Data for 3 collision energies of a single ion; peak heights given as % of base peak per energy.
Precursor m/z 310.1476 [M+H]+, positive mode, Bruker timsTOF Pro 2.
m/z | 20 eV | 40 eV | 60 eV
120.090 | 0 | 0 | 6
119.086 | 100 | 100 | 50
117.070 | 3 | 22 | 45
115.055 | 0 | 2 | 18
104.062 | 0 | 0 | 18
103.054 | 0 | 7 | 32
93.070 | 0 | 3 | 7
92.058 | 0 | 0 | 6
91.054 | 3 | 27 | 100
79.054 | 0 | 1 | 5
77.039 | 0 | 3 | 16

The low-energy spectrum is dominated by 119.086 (C9H11+), the high-energy spectrum by 91.054 (C7H7+).
1. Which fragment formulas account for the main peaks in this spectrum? 119.086 C9H11+; 117.070 C9H9+; 115.055 C9H7+; 104.062 C8H8+; 103.054 C8H7+; 91.054 C7H7+; 77.039 C6H5+
2. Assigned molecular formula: C16H23NO3S
3. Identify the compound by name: 2-(cyclopentanesulfonyl)-N-[(2-ethylphenyl)methyl]acetamide
4. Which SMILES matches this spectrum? c1cccc(CC)c1CNC(=O)CS(=O)(=O)C1CCCC1
